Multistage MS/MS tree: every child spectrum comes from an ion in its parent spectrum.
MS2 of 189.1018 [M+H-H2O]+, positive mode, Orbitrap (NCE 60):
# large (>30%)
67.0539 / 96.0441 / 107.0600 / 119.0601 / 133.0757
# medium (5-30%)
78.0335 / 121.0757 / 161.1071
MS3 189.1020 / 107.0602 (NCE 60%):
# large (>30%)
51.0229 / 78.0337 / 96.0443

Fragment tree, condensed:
C11H13N2O+, minus C5H6O gives C6H7N2+
So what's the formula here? C11H14N2O2. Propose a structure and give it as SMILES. O=C(O)C1CCCN(c2ccccn2)C1.
